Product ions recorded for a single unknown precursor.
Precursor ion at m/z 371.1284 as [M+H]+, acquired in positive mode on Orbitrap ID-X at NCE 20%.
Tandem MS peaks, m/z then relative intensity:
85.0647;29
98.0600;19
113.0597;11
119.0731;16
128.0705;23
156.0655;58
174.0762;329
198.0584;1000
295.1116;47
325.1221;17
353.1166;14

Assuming [M+H]+, subtracting the adduct gives 371.1284 - 1.0073 = 370.1211 Da for the neutral.
Candidates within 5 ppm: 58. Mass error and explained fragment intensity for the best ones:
C13H23FN2O7S +0.3 ppm, 99%
C15H20FN4O4P +1.4 ppm, 100%
C14H16F2N6O4 +2.7 ppm, 100%
C16H22N2O6S +3.4 ppm, 100%
Tie-break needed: C16H22N2O6S = C14H16F2N6O4 on fragment coverage. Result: C16H22N2O6S (+3.4 ppm, RDBE 7).
So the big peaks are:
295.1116 C14H19N2O3S+, loss of C2H4O3
198.0584 C9H12NO2S+, loss of C7H11NO4
174.0762 C7H12NO4+, loss of C9H11NO2S
156.0655 C7H10NO3+, loss of C9H13NO3S
Substructures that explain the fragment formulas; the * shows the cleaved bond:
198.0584 *C(C)c1cccc(NS(C)(=O)=O)c1
174.0762 *NC(=O)C1(C(=O)O)CCOCC1
156.0655 *NC(=O)C1(C(*)=O)CCOCC1
This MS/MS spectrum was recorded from CC(NC(=O)C1(C(=O)O)CCOCC1)c1cccc(NS(C)(=O)=O)c1, which has the formula C16H22N2O6S.
